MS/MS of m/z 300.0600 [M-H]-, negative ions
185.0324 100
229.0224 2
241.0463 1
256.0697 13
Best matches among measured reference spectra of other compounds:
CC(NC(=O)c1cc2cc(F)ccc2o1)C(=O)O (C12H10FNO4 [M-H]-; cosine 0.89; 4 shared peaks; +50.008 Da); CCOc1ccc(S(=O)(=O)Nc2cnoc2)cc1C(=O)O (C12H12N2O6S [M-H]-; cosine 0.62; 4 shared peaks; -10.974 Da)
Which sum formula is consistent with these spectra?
C12H10F3N3O3
Ring/double-bond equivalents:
8
Groups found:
carboxylic acid, amide, pyridine, imidazole, trifluoromethyl
Identify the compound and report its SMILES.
CC(NC(=O)c1ccn2cc(C(F)(F)F)nc2c1)C(=O)O
Instrument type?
Orbitrap ID-X
Collision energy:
NCE 30
